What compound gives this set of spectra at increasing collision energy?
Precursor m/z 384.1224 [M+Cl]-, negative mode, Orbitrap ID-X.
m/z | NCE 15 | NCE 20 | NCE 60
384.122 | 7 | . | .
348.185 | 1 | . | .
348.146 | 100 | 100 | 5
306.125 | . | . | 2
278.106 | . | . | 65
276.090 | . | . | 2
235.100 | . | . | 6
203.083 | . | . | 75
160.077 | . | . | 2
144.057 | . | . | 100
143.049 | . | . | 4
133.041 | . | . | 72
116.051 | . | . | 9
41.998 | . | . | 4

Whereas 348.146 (C19H18N5O2-) is the most intense fragment under gentle conditions, 144.057 (C8H6N3-) prevails under harsh ones.
1. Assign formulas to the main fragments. 348.146 C19H18N5O2-; 203.083 C11H11N2O2-; 144.057 C8H6N3-; 133.041 C7H5N2O-
2. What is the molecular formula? C19H19N5O2
3. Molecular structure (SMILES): n1cnc(-c2cccc(C(=O)Nc3cccc(NC(=O)C(C)C)c3)c2)[nH]1
